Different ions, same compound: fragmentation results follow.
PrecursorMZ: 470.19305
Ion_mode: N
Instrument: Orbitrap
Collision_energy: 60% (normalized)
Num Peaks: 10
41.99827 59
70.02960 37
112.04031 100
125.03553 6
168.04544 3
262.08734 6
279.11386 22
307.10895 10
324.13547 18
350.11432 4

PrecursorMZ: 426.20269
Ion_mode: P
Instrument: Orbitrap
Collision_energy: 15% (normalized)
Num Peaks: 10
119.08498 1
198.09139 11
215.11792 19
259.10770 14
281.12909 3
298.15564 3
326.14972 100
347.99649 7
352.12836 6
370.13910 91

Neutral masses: 425.1948 from 470.19305 as [M+HCOO]-; 425.1954 from 426.20269 as [M+H]+.
1. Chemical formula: C23H27N3O5
2. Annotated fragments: from the [M+HCOO]- precursor, 324.13547 C18H18N3O3-, 279.11386 C17H15N2O2-, 112.04031 C5H6NO2-, 70.02960 C3H4NO-, 41.99827 CNO-
3. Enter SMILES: C1(=O)c2cccc(C#CCCCNC(=O)OC(C)(C)C)c2CN1C1CCC(=O)NC1=O
